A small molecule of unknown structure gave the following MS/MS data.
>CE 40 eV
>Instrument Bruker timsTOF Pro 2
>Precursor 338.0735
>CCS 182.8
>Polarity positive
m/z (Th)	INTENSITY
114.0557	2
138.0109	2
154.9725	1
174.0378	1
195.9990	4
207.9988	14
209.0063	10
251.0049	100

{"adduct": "[M+H]+", "formula": "C15H16ClN3O2S", "smiles": "O=C(NCc1cnc(-c2ccc(Cl)cc2)s1)N1CCOCC1"}
